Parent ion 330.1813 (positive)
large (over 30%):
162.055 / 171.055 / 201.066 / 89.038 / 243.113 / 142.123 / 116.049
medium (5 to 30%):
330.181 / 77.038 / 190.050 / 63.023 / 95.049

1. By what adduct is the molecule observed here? [M+H]+
2. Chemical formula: C18H23N3O3
3. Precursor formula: C18H24N3O3+
4. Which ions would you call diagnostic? 77.038 = phenyl
5. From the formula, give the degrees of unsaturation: 9
6. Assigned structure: O=C(NCCCCN1CCOCC1)c1cc(=O)c2ccccc2[nH]1
7. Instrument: Orbitrap ID-X, MSn scans merged into one pseudo-MS2
8. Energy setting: stepped or merged NCE 20/40/45/60
